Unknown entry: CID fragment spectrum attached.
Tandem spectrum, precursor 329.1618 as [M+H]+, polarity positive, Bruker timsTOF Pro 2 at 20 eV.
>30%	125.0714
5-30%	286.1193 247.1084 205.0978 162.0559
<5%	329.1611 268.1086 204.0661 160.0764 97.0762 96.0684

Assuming [M+H]+, subtracting the adduct gives 329.1618 - 1.0073 = 328.1545 Da for the neutral.
A 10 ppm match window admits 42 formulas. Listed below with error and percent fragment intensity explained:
C10H20N10OS +0.9 ppm, 100%
C17H20N4O3 +3.0 ppm, 100%
C12H21ClN8O +5.6 ppm, 100%
C11H21N8O2P +6.1 ppm, 100%
Tie-break: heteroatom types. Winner C17H20N4O3 (+3.0 ppm, RDBE 10); runner-up C10H20N10OS needs more element kinds.
Formulas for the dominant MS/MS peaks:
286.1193 C15H16N3O3+, loss of C2H5N
247.1084 C13H15N2O3+, loss of C4H6N2
205.0978 C11H13N2O2+, loss of C6H8N2O
162.0559 C9H8NO2+, loss of C8H13N3O
125.0714 C6H9N2O+, loss of C11H12N2O2
Bond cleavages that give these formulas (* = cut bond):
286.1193 *C(=O)c1ccccc1C(*)C(=O)NC(CO)c1cnn(C)c1
247.1084 *C(CO)NC(=O)C1CN(C)C(=O)c2ccccc21
205.0978 *NC(=O)C1CN(C)C(=O)c2ccccc21
125.0714 *C(CO)c1cnn(C)c1
Solution: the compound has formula C17H20N4O3 and SMILES CN1CC(C(=O)NC(CO)c2cnn(C)c2)c2ccccc2C1=O.
